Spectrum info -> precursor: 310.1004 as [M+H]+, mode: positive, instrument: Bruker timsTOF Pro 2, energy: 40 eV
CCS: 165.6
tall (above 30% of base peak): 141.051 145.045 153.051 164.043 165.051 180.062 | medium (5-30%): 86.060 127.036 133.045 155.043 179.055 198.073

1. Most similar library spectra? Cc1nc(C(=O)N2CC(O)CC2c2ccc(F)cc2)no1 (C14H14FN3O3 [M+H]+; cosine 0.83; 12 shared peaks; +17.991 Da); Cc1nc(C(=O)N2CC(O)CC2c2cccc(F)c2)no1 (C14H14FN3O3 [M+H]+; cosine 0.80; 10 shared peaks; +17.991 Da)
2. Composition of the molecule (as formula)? C14H13F2N3O3
3. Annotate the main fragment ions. 198.073 C10H10F2NO+; 180.062 C10H8F2N+; 165.051 C10H7F2+; 164.043 C10H6F2+; 153.051 C9H7F2+; 145.045 C10H6F+; 141.051 C8H7F2+; 127.036 C7H5F2+
4. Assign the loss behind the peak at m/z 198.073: C4H4N2O2
5. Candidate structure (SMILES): Cc1nc(C(=O)N2CC(O)CC2c2ccc(F)c(F)c2)no1
6. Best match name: 5-(3,4-difluorophenyl)-1-(5-methyl-1,2,4-oxadiazole-3-carbonyl)pyrrolidin-3-ol
